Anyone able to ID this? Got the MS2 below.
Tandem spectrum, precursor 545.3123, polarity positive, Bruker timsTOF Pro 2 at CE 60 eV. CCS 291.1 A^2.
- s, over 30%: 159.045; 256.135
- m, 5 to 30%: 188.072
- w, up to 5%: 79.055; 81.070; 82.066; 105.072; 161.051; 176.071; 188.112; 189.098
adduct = [2M+H]+
formula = C16H20N2O2
groups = amide; primary amine; benzene ring; piperidine; furan
smiles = Cc1ccc2oc(C(=O)N3CCC(C)(N)CC3)cc2c1
